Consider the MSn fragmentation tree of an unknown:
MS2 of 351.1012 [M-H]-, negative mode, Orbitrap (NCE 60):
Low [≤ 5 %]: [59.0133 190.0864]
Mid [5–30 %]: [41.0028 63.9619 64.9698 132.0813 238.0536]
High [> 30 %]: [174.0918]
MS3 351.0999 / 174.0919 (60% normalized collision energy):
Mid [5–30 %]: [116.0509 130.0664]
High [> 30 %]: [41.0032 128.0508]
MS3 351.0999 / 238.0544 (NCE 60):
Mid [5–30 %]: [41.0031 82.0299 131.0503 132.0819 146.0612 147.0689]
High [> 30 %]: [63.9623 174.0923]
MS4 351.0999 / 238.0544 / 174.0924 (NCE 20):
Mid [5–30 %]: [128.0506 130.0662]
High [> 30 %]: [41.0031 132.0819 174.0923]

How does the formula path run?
C16H19N2O5S-, minus C5H7NO4S gives C11H12NO-
C16H19N2O5S-, minus C5H7NO2 gives C11H12NO3S-, minus O2S gives C11H12NO-
1. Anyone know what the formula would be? C16H20N2O5S
2. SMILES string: C=CCN(CC(=O)O)S(=O)(=O)c1ccc2c(c1)CCCN2C(C)=O
